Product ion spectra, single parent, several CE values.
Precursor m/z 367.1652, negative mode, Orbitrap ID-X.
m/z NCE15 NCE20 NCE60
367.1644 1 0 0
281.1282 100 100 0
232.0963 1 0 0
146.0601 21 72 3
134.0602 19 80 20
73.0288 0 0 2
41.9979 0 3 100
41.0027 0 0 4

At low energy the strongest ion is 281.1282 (C17H17N2O2-), but at high energy 41.9979 (CNO-) outgrows it.
adduct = [M-H]-
formula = C21H24N2O4
smiles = COC(=O)CCNC(=O)C(Cc1ccccc1)NC(=O)c1ccc(C)cc1
